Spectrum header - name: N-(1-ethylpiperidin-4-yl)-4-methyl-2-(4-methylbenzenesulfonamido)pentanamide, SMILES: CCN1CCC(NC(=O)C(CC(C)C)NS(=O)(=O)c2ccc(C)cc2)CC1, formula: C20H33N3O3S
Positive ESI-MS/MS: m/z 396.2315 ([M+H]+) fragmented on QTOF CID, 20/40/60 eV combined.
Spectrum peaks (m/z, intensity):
strong [above 30% of base peak]	112.113 396.232
medium [5-30%]	84.081 91.055 155.017 240.105
weak [below 5%]	110.097 139.124 184.043
Collision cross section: 196.8
